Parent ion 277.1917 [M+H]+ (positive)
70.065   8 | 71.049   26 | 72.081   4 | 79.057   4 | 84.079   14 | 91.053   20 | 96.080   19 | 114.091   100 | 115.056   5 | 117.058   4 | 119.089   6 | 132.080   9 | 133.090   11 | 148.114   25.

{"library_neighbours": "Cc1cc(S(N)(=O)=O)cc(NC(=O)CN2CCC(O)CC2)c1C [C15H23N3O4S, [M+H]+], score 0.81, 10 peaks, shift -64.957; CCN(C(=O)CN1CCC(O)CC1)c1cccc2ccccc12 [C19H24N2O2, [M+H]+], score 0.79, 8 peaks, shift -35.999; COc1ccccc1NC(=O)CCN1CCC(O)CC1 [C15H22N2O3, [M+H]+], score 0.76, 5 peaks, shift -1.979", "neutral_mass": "276.1838", "candidate_formulas": "C9H24N8S (-0.1 ppm), C16H24N2O2 (+2.3 ppm), C15H29ClO2 (-4.3 ppm), C11H25ClN6 (+5.4 ppm); 8 CHNOPSFCl formulas within 10 ppm", "formula": "C16H24N2O2", "fragments": "148.114 C10H14N+; 133.090 C9H11N+; 114.091 C6H12NO+; 71.049 C4H7O+; 70.065 C4H8N+", "smiles": "CC(C)c1cccc(NC(=O)CN2CCC(O)CC2)c1", "instrument": "Bruker timsTOF Pro 2", "collision_energy": "60 eV", "ccs": "172.7"}
